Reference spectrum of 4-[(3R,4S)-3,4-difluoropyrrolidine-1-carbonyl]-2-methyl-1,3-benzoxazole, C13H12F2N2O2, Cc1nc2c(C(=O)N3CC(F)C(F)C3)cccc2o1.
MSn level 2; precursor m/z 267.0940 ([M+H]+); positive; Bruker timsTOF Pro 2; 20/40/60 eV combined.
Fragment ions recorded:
Big peaks, over 30% at m/z 132.0452 160.0402 [C9H6NO2+].
Mid-size peaks, 5 to 30% at m/z 91.0184 106.0296 267.0945 [C13H13F2N2O2+].
Small peaks, up to 5% at m/z 78.0342 104.0502 [C4H7FNO+].
CCS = 151.9
